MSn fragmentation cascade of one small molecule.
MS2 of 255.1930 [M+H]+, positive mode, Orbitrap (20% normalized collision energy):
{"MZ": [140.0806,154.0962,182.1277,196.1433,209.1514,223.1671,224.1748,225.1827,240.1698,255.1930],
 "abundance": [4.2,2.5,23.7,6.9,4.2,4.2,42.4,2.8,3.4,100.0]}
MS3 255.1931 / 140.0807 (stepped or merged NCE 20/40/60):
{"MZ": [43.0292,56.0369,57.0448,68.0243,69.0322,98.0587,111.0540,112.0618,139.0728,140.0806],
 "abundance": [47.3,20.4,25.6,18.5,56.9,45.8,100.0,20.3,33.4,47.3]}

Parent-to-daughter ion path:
C11H23N6O+, minus C7H15O gives C4H8N6+
Question: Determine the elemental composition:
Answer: C11H22N6O
Question: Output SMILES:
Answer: CCCNc1nc(NCCC)nc(N(C)OC)n1
